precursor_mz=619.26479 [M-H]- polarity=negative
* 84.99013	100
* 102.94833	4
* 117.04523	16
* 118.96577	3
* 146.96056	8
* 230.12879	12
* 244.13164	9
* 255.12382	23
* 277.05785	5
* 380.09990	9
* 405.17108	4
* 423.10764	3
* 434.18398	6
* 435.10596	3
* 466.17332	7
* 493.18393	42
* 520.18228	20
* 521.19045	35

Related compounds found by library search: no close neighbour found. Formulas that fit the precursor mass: C33H35F3N6O3 (-0.3 ppm), C20H45N8O10PS (+0.6 ppm), C38H37F5O2 (+1.1 ppm), C33H44ClF2N2O3P (-4.1 ppm), C29H49ClF4O3S2 (-4.4 ppm); 321 CHNOPSFCl formulas within 5 ppm. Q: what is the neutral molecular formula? C33H35F3N6O3. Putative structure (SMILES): C1CC(n2c(Nc3n[nH]c4ccc(-c5ccccc5OC(F)(F)F)cc34)nc3cc(C(=O)NCCC(C)C)ccc32)CCC1O. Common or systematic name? IRAK inhibitor 4. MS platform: Orbitrap ID-X. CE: NCE 60.
